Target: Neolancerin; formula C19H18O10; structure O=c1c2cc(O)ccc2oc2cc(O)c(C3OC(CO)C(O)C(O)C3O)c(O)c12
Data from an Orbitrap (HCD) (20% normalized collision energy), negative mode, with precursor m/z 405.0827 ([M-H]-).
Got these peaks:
285.0395|0.597(C15H9O6-)  315.0500|0.154(C16H11O7-)  405.0820|1.000(C19H17O10-)
